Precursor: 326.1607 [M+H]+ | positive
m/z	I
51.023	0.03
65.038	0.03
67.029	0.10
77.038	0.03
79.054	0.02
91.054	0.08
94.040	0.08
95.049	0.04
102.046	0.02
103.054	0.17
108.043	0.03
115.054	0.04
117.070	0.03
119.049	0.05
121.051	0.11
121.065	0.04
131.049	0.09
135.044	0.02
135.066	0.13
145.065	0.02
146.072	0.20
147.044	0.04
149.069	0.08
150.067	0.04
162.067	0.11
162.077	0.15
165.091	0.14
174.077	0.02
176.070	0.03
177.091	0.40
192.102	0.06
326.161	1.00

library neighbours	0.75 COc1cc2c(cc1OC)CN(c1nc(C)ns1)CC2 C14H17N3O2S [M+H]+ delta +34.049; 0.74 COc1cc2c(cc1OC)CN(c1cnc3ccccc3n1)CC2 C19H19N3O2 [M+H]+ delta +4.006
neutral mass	325.1539
formula	C17H19N5O2
precursor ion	C17H20N5O2+
fragments	177.091 C11H13O2+, 146.072 C10H10O+, 103.054 C8H7+
diagnostic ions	91.054 = benzyl/tropylium
smiles	COc1cc2c(cc1OC)CN(c1nccn3c(C)nnc13)CC2
instrument	Orbitrap ID-X, MSn scans merged into one pseudo-MS2
collision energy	NCE 20/40/45/60 merged
